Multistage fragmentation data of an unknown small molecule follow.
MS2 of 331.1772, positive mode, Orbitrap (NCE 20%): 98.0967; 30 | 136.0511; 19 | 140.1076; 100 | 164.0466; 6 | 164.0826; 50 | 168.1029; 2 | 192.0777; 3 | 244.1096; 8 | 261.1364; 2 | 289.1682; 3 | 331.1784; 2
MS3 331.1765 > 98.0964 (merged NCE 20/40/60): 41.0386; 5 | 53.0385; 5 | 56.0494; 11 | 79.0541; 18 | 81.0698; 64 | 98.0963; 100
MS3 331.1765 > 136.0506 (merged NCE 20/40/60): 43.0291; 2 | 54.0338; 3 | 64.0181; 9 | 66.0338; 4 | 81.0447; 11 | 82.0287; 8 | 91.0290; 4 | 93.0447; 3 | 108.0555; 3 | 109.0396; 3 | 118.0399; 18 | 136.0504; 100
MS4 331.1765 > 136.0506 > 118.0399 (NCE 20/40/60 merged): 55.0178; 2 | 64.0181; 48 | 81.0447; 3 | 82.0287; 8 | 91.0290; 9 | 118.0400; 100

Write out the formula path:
C17H23N4O3+ -(C11H11N3O3)-> C6H12N+
C17H23N4O3+ -(C11H17NO2)-> C6H6N3O+ -(H2O)-> C6H4N3+
adduct: [M+H]+
formula: C17H22N4O3
smiles: CCOc1ncccc1-c1noc(C(NC(C)=O)C2CCCC2)n1
